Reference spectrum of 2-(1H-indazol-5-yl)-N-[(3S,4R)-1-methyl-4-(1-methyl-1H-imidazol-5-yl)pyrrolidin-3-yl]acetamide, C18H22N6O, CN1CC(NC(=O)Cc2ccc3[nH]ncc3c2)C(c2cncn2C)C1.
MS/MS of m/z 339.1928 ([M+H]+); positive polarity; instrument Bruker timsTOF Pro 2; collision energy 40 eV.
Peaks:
mz:80.0499 int:8
mz:82.0657 int:11
mz:83.0609 int:14
mz:94.0658 int:8
mz:95.0615 int:17
mz:109.0763 int:64
mz:121.0764 int:43
mz:123.0921 int:64
mz:124.0877 int:49
mz:131.0607 int:100
mz:133.0763 int:32
mz:138.1029 int:23
mz:150.0670 int:10
mz:152.1188 int:8
mz:162.1029 int:62
mz:164.1186 int:59
mz:181.1452 int:66
mz:282.1353 int:85
mz:296.1510 int:37
mz:339.1933 int:22
Collision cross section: 188.2
